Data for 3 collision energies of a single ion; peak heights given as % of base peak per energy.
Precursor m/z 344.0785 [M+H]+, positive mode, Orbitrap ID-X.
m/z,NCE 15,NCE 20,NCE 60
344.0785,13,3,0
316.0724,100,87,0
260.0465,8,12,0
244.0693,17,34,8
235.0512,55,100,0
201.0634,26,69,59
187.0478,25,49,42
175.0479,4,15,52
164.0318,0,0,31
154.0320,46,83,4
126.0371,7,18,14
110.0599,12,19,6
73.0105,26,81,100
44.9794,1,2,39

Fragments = 244.0693 C10H9F3N3O+, 201.0634 C9H8F3N2+, 187.0478 C8H6F3N2+, 175.0479 C7H6F3N2+
Formula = C13H12F3N5OS
Smiles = Cc1nnsc1C(=O)NC1CN(c2cc(C(F)(F)F)ccn2)C1
